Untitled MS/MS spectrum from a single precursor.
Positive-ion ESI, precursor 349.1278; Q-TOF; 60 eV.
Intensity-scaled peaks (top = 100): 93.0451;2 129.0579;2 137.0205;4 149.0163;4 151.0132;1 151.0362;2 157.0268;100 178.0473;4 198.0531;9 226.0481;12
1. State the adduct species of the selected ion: [M+H]+
2. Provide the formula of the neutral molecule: C17H15F3N4O
3. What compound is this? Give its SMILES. CN(Cc1cnccn1)C(=O)c1cc2cc(C(F)(F)F)ccc2n1C
4. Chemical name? N,1-dimethyl-N-[(pyrazin-2-yl)methyl]-5-(trifluoromethyl)-1H-indole-2-carboxamide
